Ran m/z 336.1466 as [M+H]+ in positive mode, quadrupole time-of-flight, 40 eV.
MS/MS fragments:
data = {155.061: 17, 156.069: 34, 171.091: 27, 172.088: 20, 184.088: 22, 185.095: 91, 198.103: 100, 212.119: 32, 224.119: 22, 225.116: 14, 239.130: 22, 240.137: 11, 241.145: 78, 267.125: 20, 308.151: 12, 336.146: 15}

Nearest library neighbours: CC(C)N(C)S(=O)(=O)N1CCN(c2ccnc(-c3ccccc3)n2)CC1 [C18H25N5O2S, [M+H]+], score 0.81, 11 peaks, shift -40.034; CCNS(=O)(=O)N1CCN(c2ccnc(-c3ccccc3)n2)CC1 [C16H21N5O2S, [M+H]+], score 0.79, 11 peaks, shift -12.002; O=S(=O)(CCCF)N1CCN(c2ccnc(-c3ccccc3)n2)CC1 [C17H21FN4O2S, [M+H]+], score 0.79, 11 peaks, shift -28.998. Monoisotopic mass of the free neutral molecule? 335.1382. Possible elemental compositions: C18H17N5O2 (+3.3 ppm), C15H27ClNO3P (-7.1 ppm), C15H23F2NO3S (+7.9 ppm), C10H24F2N3O5P (-8.5 ppm); 47 CHNOPSFCl formulas within 10 ppm. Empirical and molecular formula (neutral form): C18H17N5O2. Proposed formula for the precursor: C18H18N5O2+. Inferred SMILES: O=C(c1ccon1)N1CCN(c2ccnc(-c3ccccc3)n2)CC1. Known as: 4-[4-(1,2-oxazole-3-carbonyl)piperazin-1-yl]-2-phenylpyrimidine.
